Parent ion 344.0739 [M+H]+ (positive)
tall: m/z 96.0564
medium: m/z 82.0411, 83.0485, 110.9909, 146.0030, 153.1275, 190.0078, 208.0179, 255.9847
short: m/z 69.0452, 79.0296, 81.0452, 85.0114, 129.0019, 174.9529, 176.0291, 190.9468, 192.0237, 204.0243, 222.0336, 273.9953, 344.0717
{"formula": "C13H17N3O4S2", "fragments": "146.0030 C3H4N3O2S+; 110.9909 C5H3OS+; 96.0564 C4H6N3+", "smiles": "CC(C)CCn1ccc(NS(=O)(=O)c2cc(C(=O)O)cs2)n1", "instrument": "Bruker timsTOF Pro 2", "collision_energy": "40 eV", "ccs": "178.2"}
